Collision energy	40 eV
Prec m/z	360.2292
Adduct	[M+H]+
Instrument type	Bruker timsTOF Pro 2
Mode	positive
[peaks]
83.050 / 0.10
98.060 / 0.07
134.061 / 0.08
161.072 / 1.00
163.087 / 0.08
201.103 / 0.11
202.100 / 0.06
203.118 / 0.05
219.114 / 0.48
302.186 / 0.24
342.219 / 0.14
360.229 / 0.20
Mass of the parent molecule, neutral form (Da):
359.2209
Write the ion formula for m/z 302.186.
C17H24N3O2+
Composition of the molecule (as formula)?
C20H29N3O3
Ring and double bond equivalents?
8
Substructures:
amide; aniline nitrogen; pyridine; morpholine
Molecular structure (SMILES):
CC1CN(c2ccc(C(=O)N(CC3CCOC3)C3CC3)cn2)CC(C)O1
